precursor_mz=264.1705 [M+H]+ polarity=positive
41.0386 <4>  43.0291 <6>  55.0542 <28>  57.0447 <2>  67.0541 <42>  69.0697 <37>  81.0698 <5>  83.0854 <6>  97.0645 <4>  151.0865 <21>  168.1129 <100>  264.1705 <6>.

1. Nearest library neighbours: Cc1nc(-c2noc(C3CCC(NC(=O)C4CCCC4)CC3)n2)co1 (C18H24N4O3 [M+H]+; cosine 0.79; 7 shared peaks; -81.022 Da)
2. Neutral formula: C14H21N3O2
3. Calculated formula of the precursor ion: C14H22N3O2+
4. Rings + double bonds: 6
5. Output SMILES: O=C(Nc1nnc(CC2CCCC2)o1)C1CCCC1
6. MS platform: Orbitrap ID-X, MSn scans merged into one pseudo-MS2
7. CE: stepped or merged NCE 20/30/40/60
